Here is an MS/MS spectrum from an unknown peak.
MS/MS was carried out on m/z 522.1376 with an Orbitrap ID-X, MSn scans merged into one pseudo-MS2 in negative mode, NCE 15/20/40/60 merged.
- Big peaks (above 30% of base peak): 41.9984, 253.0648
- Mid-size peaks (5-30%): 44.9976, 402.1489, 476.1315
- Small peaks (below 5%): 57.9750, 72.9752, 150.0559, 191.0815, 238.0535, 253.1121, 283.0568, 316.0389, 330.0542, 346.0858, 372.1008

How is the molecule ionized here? [M+HCOO]-
Candidate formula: C22H27N3O5S2
Substructures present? amide; methoxy; aniline nitrogen; sulfonamide; thioether; benzene ring
Q: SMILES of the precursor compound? N1(CCCC)C(SCC(=O)NCc2cccc(OC)c2OC)=NS(=O)(=O)c2ccccc21
